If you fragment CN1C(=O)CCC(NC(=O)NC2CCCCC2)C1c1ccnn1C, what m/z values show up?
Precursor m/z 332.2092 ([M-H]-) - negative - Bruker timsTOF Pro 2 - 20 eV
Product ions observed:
| m/z | rel. int. | ion |
|---|---|---|
| 141.1037 | 999 | C7H13N2O- |
| 332.2110 | 783 | C17H26N5O2- |
| 125.0727 | 113 | C6H9N2O- |
| 207.1237 | 64 | C10H15N4O- |
| 95.0612 | 56 | C5H7N2- |
| 190.0976 | 26 | C10H12N3O- |
Collision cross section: 185.8
